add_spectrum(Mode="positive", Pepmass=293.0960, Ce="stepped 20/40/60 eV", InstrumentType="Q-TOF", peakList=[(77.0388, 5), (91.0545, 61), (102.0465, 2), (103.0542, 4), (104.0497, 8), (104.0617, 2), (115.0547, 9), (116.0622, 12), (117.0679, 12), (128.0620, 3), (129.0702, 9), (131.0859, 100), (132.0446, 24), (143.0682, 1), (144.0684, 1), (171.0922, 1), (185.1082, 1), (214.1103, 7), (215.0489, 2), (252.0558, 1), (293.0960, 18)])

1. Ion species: [M+H]+
2. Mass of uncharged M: 292.0882
3. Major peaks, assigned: 131.0859 C10H11+, 116.0622 C9H8+, 91.0545 C7H7+
4. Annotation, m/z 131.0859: C10H11+
5. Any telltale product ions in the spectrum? 91.0545 = benzyl/tropylium; 77.0388 = phenyl
6. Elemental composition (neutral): C14H16N2O3S
7. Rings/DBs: 8
8. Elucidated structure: CS(=O)(=O)Cc1noc(C(c2ccccc2)C2CC2)n1
